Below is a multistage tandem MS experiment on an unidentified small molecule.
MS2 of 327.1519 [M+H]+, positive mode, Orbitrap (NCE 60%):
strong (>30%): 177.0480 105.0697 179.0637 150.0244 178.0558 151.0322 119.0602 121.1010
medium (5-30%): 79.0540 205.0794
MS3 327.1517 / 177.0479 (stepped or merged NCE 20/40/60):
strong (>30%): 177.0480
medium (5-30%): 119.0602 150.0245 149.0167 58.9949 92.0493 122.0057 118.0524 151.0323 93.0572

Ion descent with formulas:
C19H23N2OS+, minus C10H14O gives C9H9N2S+
FORMULA	C19H22N2OS
SMILES	CCn1c(SCCOc2ccc(C)c(C)c2)nc2ccccc21
